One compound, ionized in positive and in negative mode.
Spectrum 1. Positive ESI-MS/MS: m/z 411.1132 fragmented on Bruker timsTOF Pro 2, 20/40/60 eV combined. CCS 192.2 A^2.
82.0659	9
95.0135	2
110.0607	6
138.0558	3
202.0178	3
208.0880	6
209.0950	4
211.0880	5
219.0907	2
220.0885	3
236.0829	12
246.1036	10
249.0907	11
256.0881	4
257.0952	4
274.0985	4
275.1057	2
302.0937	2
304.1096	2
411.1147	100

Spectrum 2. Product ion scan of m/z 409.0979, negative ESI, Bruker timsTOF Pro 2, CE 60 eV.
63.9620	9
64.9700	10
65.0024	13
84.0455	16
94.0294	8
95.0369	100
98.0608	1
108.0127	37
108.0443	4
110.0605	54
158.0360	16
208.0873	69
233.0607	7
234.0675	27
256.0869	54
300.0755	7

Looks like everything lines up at 410.1059 from 411.1132 as [M+H]+, 410.1052 from 409.0979 as [M-H]- neutral.
{"formula": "C20H18N4O4S", "fragments": "from the [M+H]+ precursor, 274.0985 C17H12N3O+, 256.0881 C17H10N3+, 236.0829 C14H10N3O+, 208.0880 C13H10N3+, 202.0178 C7H8NO4S+", "smiles": "CN(C)S(=O)(=O)c1ccc(C(=O)Nc2nc3ccccc3n2-c2ccccc2)o1"}
